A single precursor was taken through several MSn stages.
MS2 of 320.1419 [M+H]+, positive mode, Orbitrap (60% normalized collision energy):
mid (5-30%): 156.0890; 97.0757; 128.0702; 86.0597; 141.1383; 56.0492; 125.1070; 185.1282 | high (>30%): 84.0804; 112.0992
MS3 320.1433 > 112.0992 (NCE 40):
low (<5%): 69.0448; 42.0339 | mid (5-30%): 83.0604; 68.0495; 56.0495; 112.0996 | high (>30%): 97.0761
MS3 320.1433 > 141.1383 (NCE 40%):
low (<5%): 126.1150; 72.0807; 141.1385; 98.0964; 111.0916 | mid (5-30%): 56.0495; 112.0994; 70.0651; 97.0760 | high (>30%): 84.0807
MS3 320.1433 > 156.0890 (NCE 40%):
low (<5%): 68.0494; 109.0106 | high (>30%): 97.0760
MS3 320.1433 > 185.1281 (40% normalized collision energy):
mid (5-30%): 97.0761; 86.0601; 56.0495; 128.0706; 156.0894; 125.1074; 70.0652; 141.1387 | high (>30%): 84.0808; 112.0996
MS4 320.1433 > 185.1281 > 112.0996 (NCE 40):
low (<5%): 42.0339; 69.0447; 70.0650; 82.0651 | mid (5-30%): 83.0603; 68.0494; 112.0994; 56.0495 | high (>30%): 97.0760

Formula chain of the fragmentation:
C16H22N3O2S+ -(C10H10NO2S)-> C6H12N2+
C16H22N3O2S+ -(C8H5NO2S)-> C8H17N2+
C16H22N3O2S+ -(C9H10NS)-> C7H12N2O2+
C16H22N3O2S+ -(C7H5NS)-> C9H17N2O2+ -(C3H5O2)-> C6H12N2+
{"formula": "C16H21N3O2S", "smiles": "CC(c1nc2ccccc2s1)N1CCN(CCC(=O)O)CC1"}
